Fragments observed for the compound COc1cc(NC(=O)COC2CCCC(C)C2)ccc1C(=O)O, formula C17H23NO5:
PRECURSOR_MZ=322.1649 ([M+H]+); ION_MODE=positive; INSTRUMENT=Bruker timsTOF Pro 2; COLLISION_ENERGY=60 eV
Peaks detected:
5-30% at m/z 77.040 [C6H5+] 79.043 [C5H5N+] 91.043 [C6H5N+] 92.050 [C6H6N+] 94.066 [C6H8N+] 107.037 [C6H5NO+] 119.038 [C7H5NO+] 120.046 [C7H6NO+] 135.032 [C7H5NO2+] 151.039 [C8H7O3+] 162.056 [C9H8NO2+].
above 30% of base peak at m/z 150.056 [C8H8NO2+].
Collision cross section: 185.7
